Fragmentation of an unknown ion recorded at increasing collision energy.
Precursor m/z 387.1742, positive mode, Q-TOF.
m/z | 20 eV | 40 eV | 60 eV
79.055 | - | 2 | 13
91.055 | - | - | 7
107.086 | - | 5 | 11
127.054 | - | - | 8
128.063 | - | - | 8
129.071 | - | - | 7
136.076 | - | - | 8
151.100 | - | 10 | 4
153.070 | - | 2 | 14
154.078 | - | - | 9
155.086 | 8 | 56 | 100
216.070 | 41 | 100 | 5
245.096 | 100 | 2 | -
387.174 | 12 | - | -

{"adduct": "[M+H]+", "fragments": "216.070 C9H14NO3S+; 155.086 C12H11+; 153.070 C12H9+; 107.086 C8H11+; 79.055 C6H7+", "formula": "C21H26N2O3S", "smiles": "Cc1ccc(CNC(=O)N2CCCC3(CCS(=O)(=O)C3)C2)c2ccccc12"}
